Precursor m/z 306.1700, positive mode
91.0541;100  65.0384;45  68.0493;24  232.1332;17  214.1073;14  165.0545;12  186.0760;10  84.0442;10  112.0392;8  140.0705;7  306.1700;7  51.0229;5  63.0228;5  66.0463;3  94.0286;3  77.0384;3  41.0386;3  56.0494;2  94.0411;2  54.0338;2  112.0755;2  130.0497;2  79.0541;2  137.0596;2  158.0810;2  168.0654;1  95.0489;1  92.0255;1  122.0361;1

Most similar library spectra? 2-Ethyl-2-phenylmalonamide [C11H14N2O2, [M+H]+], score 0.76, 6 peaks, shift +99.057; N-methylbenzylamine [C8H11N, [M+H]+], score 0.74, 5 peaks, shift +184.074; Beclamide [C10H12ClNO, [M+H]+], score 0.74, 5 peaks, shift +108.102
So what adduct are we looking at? [M+H]+
Determine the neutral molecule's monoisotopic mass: 305.1627
Determine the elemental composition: C17H23NO4
Top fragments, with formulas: 232.1332 C14H18NO2+, 214.1073 C10H16NO4+, 186.0760 C8H12NO4+, 165.0545 C9H9O3+, 91.0541 C7H7+, 84.0442 C4H6NO+, 68.0493 C4H6N+, 65.0384 C5H5+
Output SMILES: CCOC(=O)C1CCC(C(=O)OCC)N1Cc1ccccc1
Instrument: Orbitrap ID-X, MSn scans merged into one pseudo-MS2
Which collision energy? stepped or merged NCE 20/30/40/60
